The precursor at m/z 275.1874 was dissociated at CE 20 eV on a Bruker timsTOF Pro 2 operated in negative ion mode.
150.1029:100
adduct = [M-H]-
candidate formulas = C15H24N4O (-1.2 ppm), C8H21FN10 (+4.4 ppm), C12H25FN4O2 (-5.4 ppm), C13H29N2O2P (-7.2 ppm), C14H29ClN2O (-7.8 ppm); 8 CHNOPSFCl formulas within 10 ppm
formula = C15H24N4O
fragments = 150.1029 C8H12N3-
smiles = O=C(NC1CCCCC1)N1CCCCC1c1ncc[nH]1
